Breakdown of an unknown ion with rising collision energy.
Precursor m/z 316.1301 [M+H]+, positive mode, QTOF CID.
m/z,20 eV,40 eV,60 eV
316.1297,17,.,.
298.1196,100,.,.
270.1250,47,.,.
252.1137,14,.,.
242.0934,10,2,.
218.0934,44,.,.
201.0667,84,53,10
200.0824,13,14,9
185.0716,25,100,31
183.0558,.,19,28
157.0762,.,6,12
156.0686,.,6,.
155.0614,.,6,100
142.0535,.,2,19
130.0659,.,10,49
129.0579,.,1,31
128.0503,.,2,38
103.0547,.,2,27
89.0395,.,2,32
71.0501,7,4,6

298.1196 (C16H16N3O3+) is most intense at low collision energy but is overtaken by 155.0614 (C10H7N2+) at high collision energy.
1. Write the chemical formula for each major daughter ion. 298.1196 C16H16N3O3+, 270.1250 C15H16N3O2+, 252.1137 C15H14N3O+, 242.0934 C13H12N3O2+, 218.0934 C11H12N3O2+, 201.0667 C11H9N2O2+, 200.0824 C11H10N3O+, 185.0716 C11H9N2O+
2. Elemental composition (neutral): C16H17N3O4
3. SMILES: O=C(O)c1ccn(-c2cccc(CNC(=O)C3CCCO3)c2)n1
